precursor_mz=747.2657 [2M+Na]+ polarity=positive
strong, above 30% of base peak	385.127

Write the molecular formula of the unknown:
C20H18N4O3
Identify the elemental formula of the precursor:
C40H36N8NaO6+
Instrument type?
Bruker timsTOF Pro 2
Energy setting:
20/40/60 eV combined
CCS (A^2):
249.6
